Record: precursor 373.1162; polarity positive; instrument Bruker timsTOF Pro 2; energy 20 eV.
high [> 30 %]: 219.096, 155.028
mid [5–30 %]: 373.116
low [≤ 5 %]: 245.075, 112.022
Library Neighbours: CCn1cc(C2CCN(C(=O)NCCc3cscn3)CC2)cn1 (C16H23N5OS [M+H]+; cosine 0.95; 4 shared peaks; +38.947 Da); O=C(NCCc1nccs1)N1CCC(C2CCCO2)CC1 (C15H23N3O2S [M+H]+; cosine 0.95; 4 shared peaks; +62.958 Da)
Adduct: [M+H]+
Formula: C18H20N4OS2
Fragments: 245.075 C13H13N2OS+, 219.096 C12H15N2S+, 155.028 C6H7N2OS+
Smiles: O=C(NCCc1nccs1)N1CCC(c2nc3ccccc3s2)CC1
